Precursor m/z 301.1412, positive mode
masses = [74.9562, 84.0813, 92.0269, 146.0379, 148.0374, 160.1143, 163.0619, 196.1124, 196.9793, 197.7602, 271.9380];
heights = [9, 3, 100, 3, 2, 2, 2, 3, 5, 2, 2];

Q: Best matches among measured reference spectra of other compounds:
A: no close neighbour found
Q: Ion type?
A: [M+H]+
Q: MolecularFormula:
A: C14H16N6O2
Q: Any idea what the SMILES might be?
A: O=C(NC1CCCCNC1=O)c1ccnc(-n2cncn2)c1
Q: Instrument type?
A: Bruker timsTOF Pro 2
Q: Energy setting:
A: 40 eV
Q: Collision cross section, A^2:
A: 252.7
